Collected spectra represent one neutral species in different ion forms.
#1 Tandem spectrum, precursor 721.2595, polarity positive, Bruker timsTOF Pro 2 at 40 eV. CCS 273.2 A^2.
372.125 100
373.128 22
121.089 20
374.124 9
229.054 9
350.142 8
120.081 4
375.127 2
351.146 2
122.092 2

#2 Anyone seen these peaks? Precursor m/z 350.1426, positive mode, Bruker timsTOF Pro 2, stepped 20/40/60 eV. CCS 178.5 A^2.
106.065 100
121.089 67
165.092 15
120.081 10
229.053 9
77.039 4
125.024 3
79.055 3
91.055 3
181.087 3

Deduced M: 349.1351 from 721.2595 as [2M+Na]+; 349.1353 from 350.1426 as [M+H]+.
1. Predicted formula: C18H23NO4S
2. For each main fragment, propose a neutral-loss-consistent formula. from the [M+H]+ precursor, 229.053 C10H13O4S+; 165.092 C10H13O2+; 121.089 C8H11N+; 120.081 C8H10N+; 106.065 C7H8N+
3. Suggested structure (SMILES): CCOc1ccc(S(=O)(=O)N(CC)c2ccccc2)cc1OCC
4. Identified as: 3,4-diethoxy-N-ethyl-N-phenylbenzene-1-sulfonamide
